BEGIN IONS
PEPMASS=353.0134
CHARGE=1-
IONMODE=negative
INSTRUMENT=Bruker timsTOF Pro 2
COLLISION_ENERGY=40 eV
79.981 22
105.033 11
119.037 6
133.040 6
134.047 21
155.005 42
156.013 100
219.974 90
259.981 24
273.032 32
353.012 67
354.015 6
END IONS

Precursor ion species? [M-H]-. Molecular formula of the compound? C11H10N6O4S2. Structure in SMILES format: NS(=O)(=O)c1cccc(S(=O)(=O)Nc2nc3ncccn3n2)c1.
